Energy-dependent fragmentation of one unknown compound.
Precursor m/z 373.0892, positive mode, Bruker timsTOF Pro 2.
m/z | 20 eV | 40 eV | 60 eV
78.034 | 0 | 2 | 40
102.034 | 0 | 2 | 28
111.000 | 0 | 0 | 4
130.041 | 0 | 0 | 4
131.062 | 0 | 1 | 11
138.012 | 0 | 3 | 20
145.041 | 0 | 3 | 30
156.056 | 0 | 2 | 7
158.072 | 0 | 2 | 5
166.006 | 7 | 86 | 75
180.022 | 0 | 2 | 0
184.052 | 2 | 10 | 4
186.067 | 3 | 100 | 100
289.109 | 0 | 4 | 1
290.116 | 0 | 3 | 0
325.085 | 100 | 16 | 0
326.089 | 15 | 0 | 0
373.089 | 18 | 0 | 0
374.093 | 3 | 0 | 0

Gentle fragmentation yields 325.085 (C17H14ClN4O+) as the main ion, while stronger fragmentation makes 186.067 (C10H8N3O+) the main ion.
What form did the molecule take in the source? [M+H]+. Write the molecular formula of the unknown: C18H17ClN4OS. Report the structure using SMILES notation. CSCc1cc(NC(=O)c2cnn(-c3ccccn3)c2C)ccc1Cl.
